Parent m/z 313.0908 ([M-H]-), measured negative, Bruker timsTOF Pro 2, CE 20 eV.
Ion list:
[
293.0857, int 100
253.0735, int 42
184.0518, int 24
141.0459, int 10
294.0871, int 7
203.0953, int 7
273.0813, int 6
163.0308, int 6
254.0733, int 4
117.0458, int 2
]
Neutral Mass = 314.0991
Precursor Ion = C13H12F3N4O2-
Fragments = 293.0857 C13H11F2N4O2-; 253.0735 C13H9N4O2-; 184.0518 C10H6N3O-
Neutral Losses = FH (hydrogen fluoride) to 293.0857
Formula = C13H13F3N4O2
Rdbe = 8
Groups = amide, benzene ring, pyrazole, trifluoromethyl
Smiles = O=C(CC(F)(F)F)NCCNC(=O)c1[nH]nc2ccccc12
